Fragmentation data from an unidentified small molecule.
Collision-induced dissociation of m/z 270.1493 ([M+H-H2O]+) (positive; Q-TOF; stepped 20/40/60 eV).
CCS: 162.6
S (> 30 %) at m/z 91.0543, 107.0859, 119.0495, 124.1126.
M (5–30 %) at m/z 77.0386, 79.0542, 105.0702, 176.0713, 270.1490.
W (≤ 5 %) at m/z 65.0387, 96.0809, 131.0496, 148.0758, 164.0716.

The [M+H-H2O]+ assignment implies a neutral mass of 270.1493 + 17.0033 = 287.1526 Da.
Against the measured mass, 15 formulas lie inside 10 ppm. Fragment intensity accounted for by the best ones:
C10H21N7OS -0.8 ppm, 82%
C17H21NO3 +1.5 ppm, 100%
C14H22FNO4 -2.4 ppm, 97%
C11H22N5O2P +5.1 ppm, 97%
C10H18FN7O2 +6.9 ppm, 97%
Formula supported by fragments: C17H21NO3, +1.5 ppm, RDBE 8.
Working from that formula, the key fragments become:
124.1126 C8H14N+, loss of C9H6O2
119.0495 C8H7O+, loss of C9H13NO
107.0859 C8H11+, loss of C9H9NO2
105.0702 C8H9+, loss of C9H11NO2
91.0543 C7H7+, loss of C10H13NO2; benzyl/tropylium
79.0542 C6H7+, loss of C11H13NO2
77.0386 C6H5+, loss of C11H15NO2; phenyl
Result: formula C17H21NO3, SMILES O=C(NCC1(C2(O)CCC2)CC1)C1COc2ccccc21
